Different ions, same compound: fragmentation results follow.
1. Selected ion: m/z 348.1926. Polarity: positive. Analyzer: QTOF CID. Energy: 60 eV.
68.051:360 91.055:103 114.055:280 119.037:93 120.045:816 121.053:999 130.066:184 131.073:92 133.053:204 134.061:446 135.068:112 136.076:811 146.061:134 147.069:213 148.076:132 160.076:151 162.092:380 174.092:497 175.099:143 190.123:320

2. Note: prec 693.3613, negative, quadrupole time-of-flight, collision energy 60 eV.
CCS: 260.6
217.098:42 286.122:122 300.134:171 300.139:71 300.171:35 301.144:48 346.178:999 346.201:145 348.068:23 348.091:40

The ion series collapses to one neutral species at 347.1853 from 348.1926 as [M+H]+; 347.1843 from 693.3613 as [2M-H]-.
FORMULA	C18H25N3O4
FRAGMENTS	from the [2M-H]- precursor, 346.178 C18H24N3O4-; 300.171 C17H22N3O2-; 300.134 C16H18N3O3-; 217.098 C12H13N2O2-
SMILES	COc1ccccc1N1CCC(NC(=O)C2CCC(C(=O)O)N2)CC1
